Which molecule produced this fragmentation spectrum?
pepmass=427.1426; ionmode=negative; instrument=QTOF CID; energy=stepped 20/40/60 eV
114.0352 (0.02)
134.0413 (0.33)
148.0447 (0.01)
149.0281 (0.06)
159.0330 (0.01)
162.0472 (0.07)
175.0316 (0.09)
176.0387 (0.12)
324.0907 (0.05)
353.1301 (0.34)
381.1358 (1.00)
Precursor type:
[M+HCOO]-
Theoretical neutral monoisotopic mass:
382.1441
The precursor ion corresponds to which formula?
C21H20FN4O5-
Which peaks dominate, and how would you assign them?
381.1358 C20H18FN4O3-; 175.0316 C9H4FN2O-; 162.0472 C8H5FN3-
m/z 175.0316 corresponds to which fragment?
C9H4FN2O-
Losses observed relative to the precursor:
CH2O2 (formic acid from the adduct) to 381.1358
Anyone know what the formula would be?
C20H19FN4O3
Determine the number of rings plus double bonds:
13
Groups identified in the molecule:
amide; benzene ring; aryl fluoride
Enter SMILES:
O=C(NC1CCOc2ccc(OCC)cc21)c1cn(-c2ccc(F)cc2)nn1
